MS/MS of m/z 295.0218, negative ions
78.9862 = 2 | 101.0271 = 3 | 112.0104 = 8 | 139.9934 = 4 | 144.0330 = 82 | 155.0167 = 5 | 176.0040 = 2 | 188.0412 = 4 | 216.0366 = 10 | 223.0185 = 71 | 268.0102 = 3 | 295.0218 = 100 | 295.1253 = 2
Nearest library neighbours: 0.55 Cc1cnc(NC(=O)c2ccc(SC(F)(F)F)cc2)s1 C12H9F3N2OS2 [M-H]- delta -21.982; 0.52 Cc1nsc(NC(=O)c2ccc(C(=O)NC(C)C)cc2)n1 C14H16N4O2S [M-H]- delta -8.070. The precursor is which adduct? [M-H]-. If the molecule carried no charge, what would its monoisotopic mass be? 296.0289. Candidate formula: C12H12N2O3S2. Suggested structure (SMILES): Cc1cnc(NC(=O)c2ccc(S(C)(=O)=O)cc2)s1. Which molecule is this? 4-methanesulfonyl-N-(5-methyl-1,3-thiazol-2-yl)benzamide. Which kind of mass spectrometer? Bruker timsTOF Pro 2. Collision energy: stepped 20/40/60 eV. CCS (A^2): 168.8.
